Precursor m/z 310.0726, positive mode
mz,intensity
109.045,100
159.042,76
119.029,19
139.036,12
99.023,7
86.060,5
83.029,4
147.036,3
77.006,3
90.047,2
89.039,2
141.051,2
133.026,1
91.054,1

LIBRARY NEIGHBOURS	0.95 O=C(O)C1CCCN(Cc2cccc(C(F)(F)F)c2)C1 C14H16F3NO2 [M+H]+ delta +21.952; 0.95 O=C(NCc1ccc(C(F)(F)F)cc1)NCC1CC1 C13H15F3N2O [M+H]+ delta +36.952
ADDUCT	[M+H]+
FORMULA	C12H14F3NO3S
PRECURSOR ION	C12H15F3NO3S+
NAME	N-methyl-2-{[3-(trifluoromethyl)phenyl]methanesulfonyl}propanamide
SMILES	CNC(=O)C(C)S(=O)(=O)Cc1cccc(C(F)(F)F)c1
INSTRUMENT	Bruker timsTOF Pro 2
COLLISION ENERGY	60 eV
CCS	156.9
